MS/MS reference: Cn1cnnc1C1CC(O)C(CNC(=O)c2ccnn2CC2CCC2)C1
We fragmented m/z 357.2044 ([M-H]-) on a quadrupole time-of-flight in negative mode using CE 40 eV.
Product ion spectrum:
strong (>30%): 108.082
medium (5-30%): 67.031 [C3H3N2-] 178.100 [C9H12N3O-] 221.105 [C10H13N4O2-] 357.204 [C18H25N6O2-]
weak (<5%): 135.092 [C8H11N2-] 339.194 [C18H23N6O-]
